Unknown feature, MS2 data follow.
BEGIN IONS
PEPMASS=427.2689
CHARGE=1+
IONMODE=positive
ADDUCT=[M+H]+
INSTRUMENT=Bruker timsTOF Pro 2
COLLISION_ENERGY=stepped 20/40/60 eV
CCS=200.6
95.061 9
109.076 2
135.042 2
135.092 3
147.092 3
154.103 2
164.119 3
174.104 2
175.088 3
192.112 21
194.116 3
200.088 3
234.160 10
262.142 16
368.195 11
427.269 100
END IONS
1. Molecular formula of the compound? C22H33F3N4O
2. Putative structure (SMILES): C1(C(F)(F)F)CCN(C(=O)C2CCN(C(C)C)CC2c2cnn(C)c2)CC12CCC2
